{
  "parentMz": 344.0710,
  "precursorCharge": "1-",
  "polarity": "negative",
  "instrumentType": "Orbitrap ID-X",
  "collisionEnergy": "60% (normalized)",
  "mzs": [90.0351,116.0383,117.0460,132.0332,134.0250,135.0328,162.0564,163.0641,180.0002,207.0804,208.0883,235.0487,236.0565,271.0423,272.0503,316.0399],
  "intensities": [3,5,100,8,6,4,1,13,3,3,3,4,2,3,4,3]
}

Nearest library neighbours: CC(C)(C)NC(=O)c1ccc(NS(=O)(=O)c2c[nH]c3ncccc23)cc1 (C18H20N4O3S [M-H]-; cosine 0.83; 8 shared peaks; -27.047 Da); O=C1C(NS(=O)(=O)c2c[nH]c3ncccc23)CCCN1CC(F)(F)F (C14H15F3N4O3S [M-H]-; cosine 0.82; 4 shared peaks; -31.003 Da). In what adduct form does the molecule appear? [M-H]-. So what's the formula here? C16H15N3O4S. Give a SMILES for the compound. CCOC(=O)c1ccc(NS(=O)(=O)c2c[nH]c3ncccc23)cc1.
